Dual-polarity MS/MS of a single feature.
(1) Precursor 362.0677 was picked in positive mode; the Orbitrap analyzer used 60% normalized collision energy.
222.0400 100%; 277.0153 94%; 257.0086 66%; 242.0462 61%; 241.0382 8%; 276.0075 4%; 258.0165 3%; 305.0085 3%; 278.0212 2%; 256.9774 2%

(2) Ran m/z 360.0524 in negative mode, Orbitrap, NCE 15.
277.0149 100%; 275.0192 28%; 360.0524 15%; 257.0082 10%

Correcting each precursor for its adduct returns 361.0604 from 362.0677 as [M+H]+; 361.0597 from 360.0524 as [M-H]-.
Anyone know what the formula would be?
C15H12ClF4N3O
Major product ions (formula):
from the [M-H]- precursor, 277.0149 C11H6ClF4N2-
In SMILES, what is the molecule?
Cn1cc(C(F)(F)F)nc1-c1cc(C(=O)NC2CC2)c(Cl)cc1F
